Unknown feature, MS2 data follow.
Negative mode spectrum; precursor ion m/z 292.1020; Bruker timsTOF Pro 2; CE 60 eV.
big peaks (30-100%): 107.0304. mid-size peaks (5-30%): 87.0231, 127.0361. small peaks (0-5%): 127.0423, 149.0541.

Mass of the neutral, [M-H]- basis: 292.1020 + 1.0073 = 293.1093 Da
25 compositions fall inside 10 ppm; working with C13H13F2N5O (+1.6 ppm; RDBE 9).
Explaining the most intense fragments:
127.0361 C7H5F2-, loss of C6H7N5O
107.0304 C7H4F-, loss of C6H8FN5O
87.0231 C7H3-, loss of C6H9F2N5O
Substructures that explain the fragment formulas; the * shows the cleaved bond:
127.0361 *c1cc(F)c(C)cc1F
In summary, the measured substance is Cc1cc(F)c(C(=O)NC(c2nn[nH]n2)C2CC2)cc1F, of composition C13H13F2N5O.
